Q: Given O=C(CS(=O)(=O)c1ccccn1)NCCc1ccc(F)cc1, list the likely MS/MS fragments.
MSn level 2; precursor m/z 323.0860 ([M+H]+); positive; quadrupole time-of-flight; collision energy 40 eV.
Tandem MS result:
77.0386:3%
78.0343:100%
92.0503:8%
103.0550:20%
123.0614:53%
184.0070:48%
186.0028:4%
CCS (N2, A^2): 169.9
